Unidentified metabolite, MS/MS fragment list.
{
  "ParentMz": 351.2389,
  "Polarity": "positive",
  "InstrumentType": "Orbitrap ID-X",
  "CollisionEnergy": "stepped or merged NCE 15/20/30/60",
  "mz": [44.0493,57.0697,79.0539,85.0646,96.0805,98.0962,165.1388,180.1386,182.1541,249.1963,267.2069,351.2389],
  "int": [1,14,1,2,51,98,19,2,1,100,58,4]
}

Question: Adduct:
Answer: [M+H]+
Question: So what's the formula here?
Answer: C18H30N4O3
Question: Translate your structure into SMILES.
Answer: Cc1noc(C2CC(O)CN2CC2CCN(C(=O)CC(C)C)CC2)n1
